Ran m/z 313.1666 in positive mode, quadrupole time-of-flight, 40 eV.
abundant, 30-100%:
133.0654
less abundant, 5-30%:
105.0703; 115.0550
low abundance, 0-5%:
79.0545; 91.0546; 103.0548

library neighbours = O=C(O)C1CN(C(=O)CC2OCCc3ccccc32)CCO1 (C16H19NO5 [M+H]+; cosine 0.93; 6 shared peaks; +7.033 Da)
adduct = [M+H]+
candidate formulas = C11H26Cl2N6 (-0.9 ppm), C14H21FN4O3 (-1.4 ppm), C17H20N4O2 (+2.2 ppm), C12H21ClN8 (+5.0 ppm); 31 CHNOPSFCl formulas within 10 ppm
formula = C17H20N4O2
smiles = O=C(C1OCCc2ccccc21)N1CCCCC1c1nc[nH]n1
